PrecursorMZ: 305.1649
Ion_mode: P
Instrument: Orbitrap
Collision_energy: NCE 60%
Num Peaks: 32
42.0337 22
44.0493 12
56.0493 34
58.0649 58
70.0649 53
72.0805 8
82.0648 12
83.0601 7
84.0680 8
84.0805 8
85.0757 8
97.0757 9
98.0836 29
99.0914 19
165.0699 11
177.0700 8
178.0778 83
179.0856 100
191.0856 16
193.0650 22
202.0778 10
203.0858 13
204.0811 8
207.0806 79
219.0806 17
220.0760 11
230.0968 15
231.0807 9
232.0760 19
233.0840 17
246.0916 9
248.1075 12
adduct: [M+H]+
neutral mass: 304.1576
formula: C20H20N2O
smiles: CN1CCN(c2cc3ccccc3c(=O)c3ccccc23)CC1
name: 10-(4-methyl-1-piperazinyl)-5H-dibenzo[a,d]cyclohepten-5-one
